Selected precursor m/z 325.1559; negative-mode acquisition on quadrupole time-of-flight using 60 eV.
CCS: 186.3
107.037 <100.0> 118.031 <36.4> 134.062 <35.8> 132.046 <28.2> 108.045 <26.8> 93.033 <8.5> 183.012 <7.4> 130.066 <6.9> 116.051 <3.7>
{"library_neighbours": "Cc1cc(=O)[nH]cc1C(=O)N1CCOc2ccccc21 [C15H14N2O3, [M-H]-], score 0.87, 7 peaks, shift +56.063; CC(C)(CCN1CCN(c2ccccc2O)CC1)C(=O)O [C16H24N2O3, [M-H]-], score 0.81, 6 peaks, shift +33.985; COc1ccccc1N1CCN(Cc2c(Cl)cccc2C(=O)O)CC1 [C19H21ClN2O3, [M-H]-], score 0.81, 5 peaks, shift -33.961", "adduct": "[M-H]-", "formula": "C19H22N2O3", "fragments": "134.062 C8H8NO-, 118.031 C7H4NO-, 107.037 C6H5NO-", "rdbe": "10", "smiles": "COc1ccccc1N1CCN(Cc2ccccc2C(=O)O)CC1"}
